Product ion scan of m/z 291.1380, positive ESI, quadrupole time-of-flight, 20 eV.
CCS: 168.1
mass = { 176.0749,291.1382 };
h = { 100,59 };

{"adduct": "[M+H]+", "neutral_mass": "290.1300", "candidate_formulas": "C12H20ClFN4O (-0.8 ppm), C13H18N6S (-2.2 ppm), C12H22N2O4S (+2.4 ppm), C14H20F2O4 (-7.7 ppm), C18H17F3 (+8.6 ppm); 27 CHNOPSFCl formulas within 10 ppm", "formula": "C12H22N2O4S", "smiles": "CC1CCS(=O)(=O)CCN1CC(=O)N1CCOCC1"}
